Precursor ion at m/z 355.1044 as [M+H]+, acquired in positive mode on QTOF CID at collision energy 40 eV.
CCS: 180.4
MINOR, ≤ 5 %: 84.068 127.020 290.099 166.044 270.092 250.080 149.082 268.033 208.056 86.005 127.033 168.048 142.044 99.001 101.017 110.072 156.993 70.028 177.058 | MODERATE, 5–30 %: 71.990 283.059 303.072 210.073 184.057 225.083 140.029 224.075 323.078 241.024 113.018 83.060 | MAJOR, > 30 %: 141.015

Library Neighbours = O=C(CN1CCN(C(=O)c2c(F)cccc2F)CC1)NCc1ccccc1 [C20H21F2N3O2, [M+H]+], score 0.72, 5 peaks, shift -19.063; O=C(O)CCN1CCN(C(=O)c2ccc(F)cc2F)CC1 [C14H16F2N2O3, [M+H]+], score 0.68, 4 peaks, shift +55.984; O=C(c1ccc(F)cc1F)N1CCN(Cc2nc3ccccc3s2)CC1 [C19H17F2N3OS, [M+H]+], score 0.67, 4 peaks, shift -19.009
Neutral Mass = 354.0962
Formula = C15H16F2N4O2S
Fragments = 210.073 C11H10F2NO+, 184.057 C9H8F2NO+, 141.015 C7H3F2O+
Smiles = COCc1nsc(N2CCN(C(=O)c3c(F)cccc3F)CC2)n1
